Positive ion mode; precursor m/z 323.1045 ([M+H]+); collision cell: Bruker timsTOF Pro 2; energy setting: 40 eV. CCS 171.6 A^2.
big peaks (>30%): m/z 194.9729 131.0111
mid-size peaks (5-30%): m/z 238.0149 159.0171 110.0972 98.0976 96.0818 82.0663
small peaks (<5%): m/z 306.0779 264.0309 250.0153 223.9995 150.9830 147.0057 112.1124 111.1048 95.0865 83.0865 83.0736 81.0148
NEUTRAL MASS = 322.0963
FORMULA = C13H17F3N2O2S
FRAGMENTS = 238.0149 C8H7F3NO2S+; 194.9729 C6H2F3O2S+; 150.9830 C5H2F3S+; 131.0111 C6H2F3+; 110.0972 C7H12N+; 98.0976 C6H12N+; 96.0818 C6H10N+; 82.0663 C5H8N+
SMILES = CC1CCCN(S(=O)(=O)c2cc(F)c(F)c(F)c2)C1CN
